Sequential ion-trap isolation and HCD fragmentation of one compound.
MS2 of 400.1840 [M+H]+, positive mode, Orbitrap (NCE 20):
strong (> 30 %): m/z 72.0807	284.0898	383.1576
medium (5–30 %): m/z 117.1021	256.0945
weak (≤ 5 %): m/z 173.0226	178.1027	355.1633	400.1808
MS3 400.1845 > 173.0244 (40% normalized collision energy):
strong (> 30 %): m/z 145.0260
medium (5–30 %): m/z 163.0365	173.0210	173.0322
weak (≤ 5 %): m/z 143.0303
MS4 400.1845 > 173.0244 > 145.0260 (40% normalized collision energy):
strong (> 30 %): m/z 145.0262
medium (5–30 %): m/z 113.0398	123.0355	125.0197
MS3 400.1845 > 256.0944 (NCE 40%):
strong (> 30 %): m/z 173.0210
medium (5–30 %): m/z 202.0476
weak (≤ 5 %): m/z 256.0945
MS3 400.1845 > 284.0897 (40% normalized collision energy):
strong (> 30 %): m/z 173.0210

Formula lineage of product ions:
C19H25F3N3O3+ -(C6H12N2O2)-> C13H13F3NO+
C19H25F3N3O3+ -(C5H12N2O)-> C14H13F3NO2+
formula: C19H24F3N3O3
smiles: CC(C)N(CC(N)=O)C(=O)C1CCN(C(=O)c2ccc(C(F)(F)F)cc2)CC1
